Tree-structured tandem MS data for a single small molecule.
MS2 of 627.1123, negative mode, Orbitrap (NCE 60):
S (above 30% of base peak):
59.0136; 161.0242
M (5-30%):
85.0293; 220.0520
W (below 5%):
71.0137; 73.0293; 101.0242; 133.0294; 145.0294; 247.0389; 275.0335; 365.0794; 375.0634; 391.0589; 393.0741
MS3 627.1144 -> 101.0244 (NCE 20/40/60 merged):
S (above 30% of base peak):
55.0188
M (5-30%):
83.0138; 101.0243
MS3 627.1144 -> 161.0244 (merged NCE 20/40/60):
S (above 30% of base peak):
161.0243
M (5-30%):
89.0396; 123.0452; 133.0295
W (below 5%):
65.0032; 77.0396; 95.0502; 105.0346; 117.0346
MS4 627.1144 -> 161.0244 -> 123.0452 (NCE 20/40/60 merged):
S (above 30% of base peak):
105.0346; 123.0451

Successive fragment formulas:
C33H23O13- -(C29H18O10)-> C4H5O3-
C33H23O13- -(C24H18O10)-> C9H5O3-
Q: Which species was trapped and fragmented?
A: [M-H]-
Q: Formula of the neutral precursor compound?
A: C33H24O13
Q: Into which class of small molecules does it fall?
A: Phenylpropanoids and polyketides > Coumarins and derivatives > Coumarin glycosides
Q: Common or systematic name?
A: Edgeworoside A
Q: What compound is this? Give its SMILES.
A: c1cc2cc(Oc3ccc4ccc(=O)oc4c3)c(=O)oc2c(-c2c(OC3OC(C)C(O)C(O)C3O)ccc3ccc(=O)oc23)c1O
